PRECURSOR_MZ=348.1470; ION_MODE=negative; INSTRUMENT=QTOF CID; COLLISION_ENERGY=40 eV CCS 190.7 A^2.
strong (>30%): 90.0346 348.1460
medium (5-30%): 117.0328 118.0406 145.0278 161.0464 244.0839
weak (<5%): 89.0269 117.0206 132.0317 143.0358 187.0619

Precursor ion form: [M-H]-
Neutral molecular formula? C19H19N5O2
Report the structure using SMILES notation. Cc1ccc(CN2CCC(NC(=O)c3ccc4[nH]nnc4c3)C2=O)cc1
